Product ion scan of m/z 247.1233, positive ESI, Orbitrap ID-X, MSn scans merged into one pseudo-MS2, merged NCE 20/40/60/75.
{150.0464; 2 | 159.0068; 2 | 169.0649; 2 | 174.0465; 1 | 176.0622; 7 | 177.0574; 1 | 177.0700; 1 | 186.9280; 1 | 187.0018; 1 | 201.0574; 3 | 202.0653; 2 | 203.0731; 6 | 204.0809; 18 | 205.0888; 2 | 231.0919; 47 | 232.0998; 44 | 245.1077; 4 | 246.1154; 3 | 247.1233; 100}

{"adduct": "[M+H]+", "formula": "C17H14N2", "rdbe": "12"}
